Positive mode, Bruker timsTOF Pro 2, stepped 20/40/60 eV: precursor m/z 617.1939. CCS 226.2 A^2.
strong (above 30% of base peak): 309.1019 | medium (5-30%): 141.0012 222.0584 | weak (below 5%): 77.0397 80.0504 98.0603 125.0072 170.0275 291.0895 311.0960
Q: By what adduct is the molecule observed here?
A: [2M+H]+
Q: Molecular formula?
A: C13H16N4O3S
Q: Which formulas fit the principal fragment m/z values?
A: 309.1019 C13H17N4O3S+; 222.0584 C11H12NO2S+; 141.0012 C6H5O2S+
Q: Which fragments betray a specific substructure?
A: 77.0397 = phenyl
Q: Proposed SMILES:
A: O=S(=O)(c1ccccc1)N1CCC(O)(Cn2ccnn2)C1
